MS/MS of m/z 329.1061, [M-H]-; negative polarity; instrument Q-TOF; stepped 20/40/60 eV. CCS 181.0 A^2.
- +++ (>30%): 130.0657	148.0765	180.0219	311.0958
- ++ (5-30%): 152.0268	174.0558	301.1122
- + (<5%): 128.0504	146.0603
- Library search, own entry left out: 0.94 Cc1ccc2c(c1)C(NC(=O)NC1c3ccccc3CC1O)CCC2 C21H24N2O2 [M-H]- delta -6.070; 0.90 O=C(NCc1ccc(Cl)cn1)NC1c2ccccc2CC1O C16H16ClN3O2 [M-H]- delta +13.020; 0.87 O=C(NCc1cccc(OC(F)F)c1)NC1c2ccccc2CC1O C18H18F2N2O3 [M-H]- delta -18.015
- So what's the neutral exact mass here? 330.1135
- Determine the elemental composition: C18H19ClN2O2
- Key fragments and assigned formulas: 311.0958 C18H16ClN2O-; 148.0765 C9H10NO-; 130.0657 C9H8N-
- What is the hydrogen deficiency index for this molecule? 10
- Assigned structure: Cc1cc(CNC(=O)NC2c3ccccc3CC2O)ccc1Cl
- Proposed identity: 1-[(4-chloro-3-methylphenyl)methyl]-3-(2-hydroxy-2,3-dihydro-1H-inden-1-yl)urea
